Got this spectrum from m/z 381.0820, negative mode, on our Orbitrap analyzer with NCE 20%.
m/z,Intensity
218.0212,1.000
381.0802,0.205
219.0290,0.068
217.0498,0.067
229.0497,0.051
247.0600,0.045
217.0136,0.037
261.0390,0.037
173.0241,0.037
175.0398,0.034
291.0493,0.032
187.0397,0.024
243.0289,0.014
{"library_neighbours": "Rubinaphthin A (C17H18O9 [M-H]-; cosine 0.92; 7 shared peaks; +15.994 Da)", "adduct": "[M-H]-", "formula": "C17H18O10", "precursor_ion": "C17H17O10-", "fragments": "219.0290 C11H7O5-; 218.0212 C11H6O5-; 217.0498 C12H9O4-", "neutral_losses": "C6H10O5 (an anhydrohexose) to 219.0290", "rdbe": "9", "class": "Organooxygen compounds / Carbohydrates and carbohydrate conjugates", "smiles": "O=C(O)c1cc(O)c2cccc(O)c2c1OC1OC(CO)C(O)C(O)C1O"}
